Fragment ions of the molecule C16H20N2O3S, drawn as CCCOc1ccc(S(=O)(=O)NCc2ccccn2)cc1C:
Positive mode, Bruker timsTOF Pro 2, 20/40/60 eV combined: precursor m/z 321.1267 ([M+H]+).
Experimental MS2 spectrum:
77.039, 42 <C6H5+> / 79.054, 23 <C6H7+> / 91.054, 17 <C7H7+> / 92.050, 18 <C6H6N+> / 93.070, 8 <C7H9+> / 105.070, 5 <C8H9+> / 107.049, 25 <C7H7O+> / 107.061, 8 <C6H7N2+> / 121.065, 8 <C8H9O+> / 123.045, 28 / 149.097, 24 <C10H13O+> / 171.023, 39 / 177.103, 9 / 213.059, 50 <C10H13O3S+> / 303.116, 14 <C16H19N2O2S+> / 321.127, 100 <C16H21N2O3S+>
